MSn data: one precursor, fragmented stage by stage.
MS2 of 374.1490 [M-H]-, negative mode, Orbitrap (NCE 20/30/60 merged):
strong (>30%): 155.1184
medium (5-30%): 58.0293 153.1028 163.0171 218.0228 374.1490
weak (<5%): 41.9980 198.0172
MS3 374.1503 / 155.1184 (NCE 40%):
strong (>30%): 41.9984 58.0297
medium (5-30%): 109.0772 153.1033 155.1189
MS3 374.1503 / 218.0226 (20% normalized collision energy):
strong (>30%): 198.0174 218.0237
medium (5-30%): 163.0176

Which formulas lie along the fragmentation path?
C17H20F4N3O2-, minus C9H5F4NO gives C8H15N2O-
Formula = C17H21F4N3O2
Smiles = CC(=O)NCC1CCN(C(=O)NCc2ccc(F)cc2C(F)(F)F)CC1
